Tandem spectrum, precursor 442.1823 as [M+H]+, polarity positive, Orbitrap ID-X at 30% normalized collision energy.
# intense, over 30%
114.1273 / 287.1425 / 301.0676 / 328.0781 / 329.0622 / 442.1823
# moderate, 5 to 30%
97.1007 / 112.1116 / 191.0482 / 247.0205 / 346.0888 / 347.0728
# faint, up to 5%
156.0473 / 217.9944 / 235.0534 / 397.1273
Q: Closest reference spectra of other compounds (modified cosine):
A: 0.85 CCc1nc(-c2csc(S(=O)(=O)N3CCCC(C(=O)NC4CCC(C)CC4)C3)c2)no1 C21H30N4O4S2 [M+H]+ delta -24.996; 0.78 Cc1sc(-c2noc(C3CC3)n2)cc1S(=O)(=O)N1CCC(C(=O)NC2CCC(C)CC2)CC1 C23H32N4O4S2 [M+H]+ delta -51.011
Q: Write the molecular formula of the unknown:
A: C20H31N3O4S2
Q: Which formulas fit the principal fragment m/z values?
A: 329.0622 C13H17N2O4S2+, 328.0781 C13H18N3O3S2+, 301.0676 C12H17N2O3S2+, 287.1425 C13H23N2O3S+, 114.1273 C7H16N+
Q: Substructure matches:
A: amide, sulfonamide, piperidine, thiophene
Q: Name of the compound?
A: 1-{[4-(DIMETHYLCARBAMOYL)THIOPHEN-2-YL]SULFONYL}-N-(4-METHYLCYCLOHEXYL)PIPERIDINE-4-CARBOXAMIDE
Q: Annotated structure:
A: CC1CCC(NC(=O)C2CCN(S(=O)(=O)c3cc(C(=O)N(C)C)cs3)CC2)CC1
